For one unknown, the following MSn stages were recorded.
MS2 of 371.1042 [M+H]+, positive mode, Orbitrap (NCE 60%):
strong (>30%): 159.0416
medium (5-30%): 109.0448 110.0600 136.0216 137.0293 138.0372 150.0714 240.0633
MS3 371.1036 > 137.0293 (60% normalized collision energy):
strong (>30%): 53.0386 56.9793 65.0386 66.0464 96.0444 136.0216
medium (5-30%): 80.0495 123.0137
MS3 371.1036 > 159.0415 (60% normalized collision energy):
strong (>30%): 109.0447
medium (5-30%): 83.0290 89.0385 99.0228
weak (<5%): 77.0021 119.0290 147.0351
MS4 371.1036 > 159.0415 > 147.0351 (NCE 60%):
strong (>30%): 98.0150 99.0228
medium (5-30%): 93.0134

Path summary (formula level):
C17H18F3N2O2S+ -(C10H11F3NO2)-> C7H7NS+
C17H18F3N2O2S+ -(C9H12N2O2S)-> C8H6F3+
{"formula": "C17H17F3N2O2S", "smiles": "CN(Cc1ccccc1C(F)(F)F)C(=O)c1cnc(C2CCCO2)s1"}
